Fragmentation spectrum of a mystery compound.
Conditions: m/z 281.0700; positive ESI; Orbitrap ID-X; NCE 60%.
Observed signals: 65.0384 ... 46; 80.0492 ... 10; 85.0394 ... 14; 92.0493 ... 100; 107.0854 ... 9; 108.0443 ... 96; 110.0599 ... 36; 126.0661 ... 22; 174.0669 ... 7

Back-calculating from [M+H]+, 281.0700 - 1.0073 yields a neutral mass of 280.0627 Da.
Of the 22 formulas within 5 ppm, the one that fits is C11H12N4O3S (-1.0 ppm, RDBE 8).
With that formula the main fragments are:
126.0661 C5H8N3O+, loss of C6H5NO2S
92.0493 C6H6N+, loss of C5H7N3O3S
Explained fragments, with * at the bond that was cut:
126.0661 *Nc1cc(OC)ncn1
92.0493 *c1ccc(N)cc1
Ontology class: Benzenesulfonamides
Everything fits sulfamonomethoxine, C11H12N4O3S, SMILES COc1cc(NS(=O)(=O)c2ccc(N)cc2)ncn1.
